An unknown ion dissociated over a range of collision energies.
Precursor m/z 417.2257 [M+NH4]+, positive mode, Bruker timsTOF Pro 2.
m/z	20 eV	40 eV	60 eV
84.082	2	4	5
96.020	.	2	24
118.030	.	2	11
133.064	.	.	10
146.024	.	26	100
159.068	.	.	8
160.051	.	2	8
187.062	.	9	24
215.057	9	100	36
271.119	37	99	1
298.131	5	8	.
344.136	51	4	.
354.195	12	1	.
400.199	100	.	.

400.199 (C20H26N5O4+) is most intense at low collision energy but is overtaken by 146.024 (C8H4NO2+) at high collision energy.
Fragments	400.199 C20H26N5O4+, 354.195 C19H24N5O2+, 344.136 C16H18N5O4+, 271.119 C14H15N4O2+, 215.057 C10H7N4O2+, 187.062 C9H7N4O+, 146.024 C8H4NO2+, 118.030 C7H4NO+
Formula	C20H25N5O4
Smiles	CC(C)(C)n1cnc(C(=O)Nc2cccc(C(=O)N3CCCCC3C(=O)O)c2)n1
